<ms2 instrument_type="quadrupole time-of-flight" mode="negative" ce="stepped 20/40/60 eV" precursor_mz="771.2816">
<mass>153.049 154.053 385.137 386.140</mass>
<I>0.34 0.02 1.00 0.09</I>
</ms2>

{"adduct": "[2M-H]-", "formula": "C16H26N4O3S2", "smiles": "CCCS(=O)(=O)N1CCC(NC(=O)Nc2nc3c(s2)CCCC3)CC1"}
